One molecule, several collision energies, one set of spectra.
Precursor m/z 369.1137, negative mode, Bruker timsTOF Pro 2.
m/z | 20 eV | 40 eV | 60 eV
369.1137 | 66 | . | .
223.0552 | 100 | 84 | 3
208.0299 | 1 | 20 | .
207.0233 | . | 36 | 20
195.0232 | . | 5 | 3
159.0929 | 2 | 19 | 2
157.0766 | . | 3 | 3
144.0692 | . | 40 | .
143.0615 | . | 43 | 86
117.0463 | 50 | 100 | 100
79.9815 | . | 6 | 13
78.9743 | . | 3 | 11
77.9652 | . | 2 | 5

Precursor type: [M-H]-. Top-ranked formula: C17H18N6O2S. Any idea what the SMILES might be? CC1Cc2cc(S(N)(=O)=O)ccc2N1Cc1nnnn1-c1ccccc1.
